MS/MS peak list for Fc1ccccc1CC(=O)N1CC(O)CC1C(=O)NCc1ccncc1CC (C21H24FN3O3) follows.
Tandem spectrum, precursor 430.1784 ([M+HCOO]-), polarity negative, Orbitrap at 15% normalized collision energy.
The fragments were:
strong (>30%): 384.173
medium (5-30%): 44.998 248.140
weak (<5%): 274.119
